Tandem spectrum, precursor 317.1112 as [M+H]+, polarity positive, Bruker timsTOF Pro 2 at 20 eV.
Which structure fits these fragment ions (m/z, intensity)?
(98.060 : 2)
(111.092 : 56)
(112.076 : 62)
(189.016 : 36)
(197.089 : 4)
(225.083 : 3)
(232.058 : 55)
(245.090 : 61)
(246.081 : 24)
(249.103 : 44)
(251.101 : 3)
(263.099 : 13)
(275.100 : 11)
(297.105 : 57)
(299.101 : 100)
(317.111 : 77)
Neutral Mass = 316.1035
Precursor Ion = C14H16F3N2O3+
Fragments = 299.101 C14H14F3N2O2+; 245.090 C11H12F3N2O+; 112.076 C6H10NO+
Neutral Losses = H2O (water) to 299.101
Formula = C14H15F3N2O3
Rdbe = 7
Groups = amide, lactam, benzene ring, aryl fluoride
Smiles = CN1CCN(C(=O)c2cc(OC(F)F)ccc2F)CCC1=O
Name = 1-[5-(difluoromethoxy)-2-fluorobenzoyl]-4-methyl-1,4-diazepan-5-one
